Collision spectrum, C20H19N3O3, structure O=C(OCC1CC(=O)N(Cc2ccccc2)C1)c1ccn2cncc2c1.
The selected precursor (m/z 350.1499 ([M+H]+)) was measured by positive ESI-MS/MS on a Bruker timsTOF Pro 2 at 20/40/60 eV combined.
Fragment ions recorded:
[350.1504,100] C20H20N3O3+;[136.0398,70] C7H6NO2+;[163.0505,55] C8H7N2O2+;[91.0545,42] C7H7+;[145.0399,16] C8H5N2O+;[108.0449,10] C6H6NO+;[226.0863,6];[80.0494,5] C5H6N+;[117.0445,3] C7H5N2+;[118.0290,3];
[323.1377,3]
